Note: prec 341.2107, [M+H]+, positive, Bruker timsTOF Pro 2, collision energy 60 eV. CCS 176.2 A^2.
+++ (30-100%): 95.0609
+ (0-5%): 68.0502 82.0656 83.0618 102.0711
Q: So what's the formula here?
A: C15H25FN6O2
Q: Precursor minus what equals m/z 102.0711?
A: C10H17N5O2
Q: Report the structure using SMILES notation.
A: CNC(=O)NCCC(=O)NCC1CC(F)CN1Cc1ccnn1C
